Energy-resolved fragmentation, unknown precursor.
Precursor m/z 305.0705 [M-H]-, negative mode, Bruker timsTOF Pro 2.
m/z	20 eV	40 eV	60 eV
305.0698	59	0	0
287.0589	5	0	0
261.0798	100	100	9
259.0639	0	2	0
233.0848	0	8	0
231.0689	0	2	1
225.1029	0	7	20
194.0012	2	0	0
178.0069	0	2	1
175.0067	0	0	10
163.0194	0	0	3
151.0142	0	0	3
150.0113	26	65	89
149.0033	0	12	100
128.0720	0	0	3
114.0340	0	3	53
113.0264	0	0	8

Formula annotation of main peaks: 261.0798 C14H14ClN2O-; 225.1029 C14H13N2O-; 150.0113 C8H5ClN-; 114.0340 C8H4N-. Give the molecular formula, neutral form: C15H15ClN2O3. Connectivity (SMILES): N1(C(=O)c2cc3cc(Cl)ccc3[nH]2)CCCCC1C(=O)O.
